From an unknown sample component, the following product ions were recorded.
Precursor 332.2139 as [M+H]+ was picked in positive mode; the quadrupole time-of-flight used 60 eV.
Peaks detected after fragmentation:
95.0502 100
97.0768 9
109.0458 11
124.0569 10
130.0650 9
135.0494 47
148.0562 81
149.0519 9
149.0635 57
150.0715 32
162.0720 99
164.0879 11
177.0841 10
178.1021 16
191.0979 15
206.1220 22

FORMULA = C19H26FN3O
SMILES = Cc1ccc(CNC(C)c2cc(F)ccc2N2CCN(C)CC2)o1
NAME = {1-[5-fluoro-2-(4-methylpiperazin-1-yl)phenyl]ethyl}[(5-methylfuran-2-yl)methyl]amine
